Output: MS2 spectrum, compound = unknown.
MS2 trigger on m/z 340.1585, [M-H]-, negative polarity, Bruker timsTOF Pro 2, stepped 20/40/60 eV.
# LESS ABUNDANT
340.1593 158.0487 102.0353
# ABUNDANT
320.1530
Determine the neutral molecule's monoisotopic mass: 341.1652. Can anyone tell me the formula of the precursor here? C18H19FN5O-. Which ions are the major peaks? 320.1530 C18H18N5O-, 102.0353 C7H4N-. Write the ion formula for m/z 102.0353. C7H4N-. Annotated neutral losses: FH (hydrogen fluoride) to 320.1530. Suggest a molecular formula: C18H20FN5O. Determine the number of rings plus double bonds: 11. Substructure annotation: amide, tertiary amine, nitrile, benzene ring, pyrrolidine, pyrazole. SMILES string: Cn1nccc1CN1CC(F)CC1CNC(=O)c1ccc(C#N)cc1.
